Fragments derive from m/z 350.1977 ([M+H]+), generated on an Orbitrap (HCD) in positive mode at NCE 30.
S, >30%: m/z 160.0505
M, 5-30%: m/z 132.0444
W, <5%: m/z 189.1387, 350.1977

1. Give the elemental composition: C20H23N5O
2. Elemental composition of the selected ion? C20H24N5O+
3. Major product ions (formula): 160.0505 C8H6N3O+
4. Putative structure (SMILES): Cc1cccc(N2CCN(C(=O)c3ccc4c(c3)nnn4C)CC2)c1C
